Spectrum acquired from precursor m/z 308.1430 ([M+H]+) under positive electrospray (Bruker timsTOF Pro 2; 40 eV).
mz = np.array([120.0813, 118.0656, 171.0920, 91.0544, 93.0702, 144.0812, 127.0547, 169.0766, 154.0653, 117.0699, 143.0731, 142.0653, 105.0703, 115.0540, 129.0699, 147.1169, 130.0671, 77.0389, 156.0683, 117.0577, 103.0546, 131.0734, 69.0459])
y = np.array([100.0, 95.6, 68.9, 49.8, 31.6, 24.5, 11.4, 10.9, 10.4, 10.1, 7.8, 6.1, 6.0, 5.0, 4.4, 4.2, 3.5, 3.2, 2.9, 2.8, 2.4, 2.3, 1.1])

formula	C15H21N3O2S
name	N-({2-[(1H-pyrazol-1-yl)methyl]phenyl}methyl)butane-1-sulfonamide
smiles	CCCCS(=O)(=O)NCc1ccccc1Cn1cccn1
